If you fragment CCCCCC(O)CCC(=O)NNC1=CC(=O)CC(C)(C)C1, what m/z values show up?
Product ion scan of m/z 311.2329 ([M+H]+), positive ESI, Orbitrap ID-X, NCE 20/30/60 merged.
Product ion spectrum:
dominant (>30%) at m/z 293.2226 [C17H29N2O2+]	311.2330 [C17H31N2O3+]	155.1178 [C8H15N2O+]	83.0489 [C5H7O+].
intermediate (5-30%) at m/z 68.0128 [C3H2NO+]	69.0696 [C5H9+]	138.0913 [C8H12NO+]	55.0540 [C4H7+]	181.0971 [C9H13N2O2+]	71.0853 [C5H11+]	140.1069 [C8H14NO+]	93.0696 [C7H9+]	111.0803 [C7H11O+].
minor (<5%) at m/z 96.0805 [C6H10N+]	124.0755 [C7H10NO+]	139.1118 [C9H15O+]	41.0384 [C3H5+]	43.0540 [C3H7+]	139.0867 [C7H11N2O+]	79.0539 [C6H7+].
